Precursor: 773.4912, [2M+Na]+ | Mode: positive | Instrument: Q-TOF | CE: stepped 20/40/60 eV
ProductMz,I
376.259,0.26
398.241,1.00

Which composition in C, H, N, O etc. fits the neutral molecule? C21H33N3O3. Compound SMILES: COc1ccccc1CCNC(=O)CN1CCOC2CC(N(C)C)CCC21.
